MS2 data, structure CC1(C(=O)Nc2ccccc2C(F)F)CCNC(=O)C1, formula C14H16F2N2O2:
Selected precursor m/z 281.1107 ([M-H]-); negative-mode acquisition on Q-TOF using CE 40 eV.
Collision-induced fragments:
dominant (above 30% of base peak) at m/z 102.0344 [C7H4N-],122.0404 [C7H5FN-],142.0468 [C7H6F2N-].
intermediate (5-30%) at m/z 131.0381 [C8H5NO-],144.0450 [C9H6NO-],181.0778,223.0869 [C14H11N2O-],241.0974 [C14H13N2O2-].
Ion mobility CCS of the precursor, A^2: 171.3
